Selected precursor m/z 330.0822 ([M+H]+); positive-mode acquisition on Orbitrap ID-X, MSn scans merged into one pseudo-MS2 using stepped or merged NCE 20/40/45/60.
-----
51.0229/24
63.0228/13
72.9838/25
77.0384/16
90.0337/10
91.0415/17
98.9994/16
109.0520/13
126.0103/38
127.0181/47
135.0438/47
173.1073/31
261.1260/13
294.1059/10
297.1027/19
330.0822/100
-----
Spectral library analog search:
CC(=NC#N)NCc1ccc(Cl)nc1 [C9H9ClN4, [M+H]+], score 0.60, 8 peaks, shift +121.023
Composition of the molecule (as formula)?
C17H16ClN3S
Annotate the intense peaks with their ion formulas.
173.1073 C11H13N2+; 127.0181 C6H6ClN+; 126.0103 C6H5ClN+
SMILES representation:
N#Cc1cc2c(nc1SCc1ccc(Cl)nc1)CCCCC2
